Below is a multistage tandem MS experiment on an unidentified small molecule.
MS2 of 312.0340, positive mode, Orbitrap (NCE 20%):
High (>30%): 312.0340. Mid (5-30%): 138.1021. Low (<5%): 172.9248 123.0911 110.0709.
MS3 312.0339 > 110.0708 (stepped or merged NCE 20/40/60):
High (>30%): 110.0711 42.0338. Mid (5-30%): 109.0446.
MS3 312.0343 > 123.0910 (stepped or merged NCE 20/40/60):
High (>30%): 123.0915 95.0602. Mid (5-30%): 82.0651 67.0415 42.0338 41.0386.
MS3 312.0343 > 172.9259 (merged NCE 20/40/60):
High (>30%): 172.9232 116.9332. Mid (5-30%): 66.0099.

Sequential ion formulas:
C12H15BrN3O2+ -(C7H7BrO2)-> C5H8N3+
C12H15BrN3O2+ -(C5H4BrNO2)-> C7H11N2+
Q: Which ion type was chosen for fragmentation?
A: [M+H]+
Q: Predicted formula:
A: C12H14BrN3O2
Q: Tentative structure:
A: CCn1nc(C)c(NC(=O)c2ccc(Br)o2)c1C
